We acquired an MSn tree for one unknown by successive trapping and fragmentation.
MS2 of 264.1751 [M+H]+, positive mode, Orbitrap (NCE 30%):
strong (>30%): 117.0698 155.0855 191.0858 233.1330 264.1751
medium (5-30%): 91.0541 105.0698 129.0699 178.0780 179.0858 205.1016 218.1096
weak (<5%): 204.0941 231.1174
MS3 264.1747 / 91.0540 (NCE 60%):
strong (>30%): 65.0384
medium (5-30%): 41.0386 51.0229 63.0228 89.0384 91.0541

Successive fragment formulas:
C19H22N+, minus C12H15N gives C7H7+
{"formula": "C19H21N", "smiles": "CNCCCC1c2ccccc2C=Cc2ccccc21", "name": "protriptyline"}
